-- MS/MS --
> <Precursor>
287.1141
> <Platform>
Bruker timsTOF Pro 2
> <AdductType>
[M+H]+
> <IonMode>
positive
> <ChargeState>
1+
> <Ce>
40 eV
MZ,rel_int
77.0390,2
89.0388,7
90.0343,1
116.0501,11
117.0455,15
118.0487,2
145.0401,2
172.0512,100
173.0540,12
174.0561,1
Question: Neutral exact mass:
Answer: 286.1066
Question: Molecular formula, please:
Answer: C14H14N4O3
Question: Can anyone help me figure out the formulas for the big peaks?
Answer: 172.0512 C9H6N3O+
Question: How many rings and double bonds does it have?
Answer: 10
Question: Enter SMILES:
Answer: O=C(O)C1CCN(C(=O)c2cnn(-c3ccccc3)n2)C1
